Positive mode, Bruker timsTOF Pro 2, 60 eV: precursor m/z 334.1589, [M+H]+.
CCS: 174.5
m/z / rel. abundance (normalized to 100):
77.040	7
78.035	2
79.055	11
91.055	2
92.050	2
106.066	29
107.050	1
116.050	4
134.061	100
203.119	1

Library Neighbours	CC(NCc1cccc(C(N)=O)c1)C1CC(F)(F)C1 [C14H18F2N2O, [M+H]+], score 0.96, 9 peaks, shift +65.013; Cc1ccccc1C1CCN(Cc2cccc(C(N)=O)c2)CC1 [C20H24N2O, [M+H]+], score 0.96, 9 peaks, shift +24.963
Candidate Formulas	C9H25ClFN7OS (+0.7 ppm), C17H23N3O2S (+1.6 ppm), C18H24NO3P (+6.7 ppm), C10H23F3N5O2P (-7.6 ppm), C8H22F2N7O3P (+7.9 ppm); 45 CHNOPSFCl formulas within 10 ppm
Formula	C17H23N3O2S
Smiles	NC(=O)c1cccc(CN2CCCC2C(=O)N2CCSCC2)c1
